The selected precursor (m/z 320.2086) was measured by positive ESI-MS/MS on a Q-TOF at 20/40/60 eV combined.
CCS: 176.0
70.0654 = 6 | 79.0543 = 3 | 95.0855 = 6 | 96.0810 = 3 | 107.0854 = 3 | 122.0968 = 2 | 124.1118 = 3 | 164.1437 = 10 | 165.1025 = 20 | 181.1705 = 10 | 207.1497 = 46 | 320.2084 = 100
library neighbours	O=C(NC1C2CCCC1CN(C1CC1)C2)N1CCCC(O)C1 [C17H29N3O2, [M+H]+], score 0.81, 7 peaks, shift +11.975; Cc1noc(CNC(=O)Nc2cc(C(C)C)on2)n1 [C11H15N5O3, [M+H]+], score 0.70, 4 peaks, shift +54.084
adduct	[M+H]+
candidate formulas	C16H25N5O2 (+1.6 ppm), C11H25F4N5O (+5.6 ppm), C13H29N5O2S (-9.0 ppm); 11 CHNOPSFCl formulas within 10 ppm
formula	C16H25N5O2
precursor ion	C16H26N5O2+
fragments	207.1497 C12H19N2O+, 165.1025 C9H13N2O+, 164.1437 C11H18N+
smiles	Cc1noc(CNC(=O)NC2C3CCCC2CN(C2CC2)C3)n1
